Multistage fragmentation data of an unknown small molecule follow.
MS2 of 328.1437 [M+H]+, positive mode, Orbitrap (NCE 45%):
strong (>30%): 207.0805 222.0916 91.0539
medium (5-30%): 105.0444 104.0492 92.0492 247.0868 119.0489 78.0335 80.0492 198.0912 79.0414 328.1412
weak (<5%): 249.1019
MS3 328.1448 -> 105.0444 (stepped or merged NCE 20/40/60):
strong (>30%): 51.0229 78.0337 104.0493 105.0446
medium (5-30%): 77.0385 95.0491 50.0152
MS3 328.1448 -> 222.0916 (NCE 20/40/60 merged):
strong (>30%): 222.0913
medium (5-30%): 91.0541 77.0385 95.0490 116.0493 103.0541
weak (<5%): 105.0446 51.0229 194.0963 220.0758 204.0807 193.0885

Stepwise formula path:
C21H18N3O+ -(C15H13NO)-> C6H5N2+
C21H18N3O+ -(C6H6N2)-> C15H12NO+
formula	C21H17N3O
smiles	c1ccc(C2=NN3C(C2)c2ccccc2OC3c2cccnc2)cc1
